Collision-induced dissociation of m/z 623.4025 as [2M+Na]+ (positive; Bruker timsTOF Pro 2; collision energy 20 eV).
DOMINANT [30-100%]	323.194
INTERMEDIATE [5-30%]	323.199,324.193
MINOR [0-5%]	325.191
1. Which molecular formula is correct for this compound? C16H24N6
2. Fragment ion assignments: 323.194 C16H24N6Na+
